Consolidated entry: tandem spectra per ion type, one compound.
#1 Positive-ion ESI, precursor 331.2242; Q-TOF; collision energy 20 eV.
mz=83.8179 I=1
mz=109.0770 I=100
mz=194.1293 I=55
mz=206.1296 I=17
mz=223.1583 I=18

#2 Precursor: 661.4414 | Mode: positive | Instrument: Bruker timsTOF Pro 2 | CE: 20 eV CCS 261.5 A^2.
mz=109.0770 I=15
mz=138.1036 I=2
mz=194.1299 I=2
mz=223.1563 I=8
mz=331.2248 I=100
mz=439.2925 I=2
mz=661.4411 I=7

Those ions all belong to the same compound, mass 330.2169 from 331.2242 as [M+H]+; 330.2171 from 661.4414 as [2M+H]+.
{"formula": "C17H26N6O", "fragments": "from the [M+H]+ precursor, 206.1296 C11H16N3O+; 194.1293 C10H16N3O+; 109.0770 C6H9N2+", "smiles": "n1cc(C2C(CNCc3c(C)n[nH]c3C)CCC(=O)N2C)cn1C"}
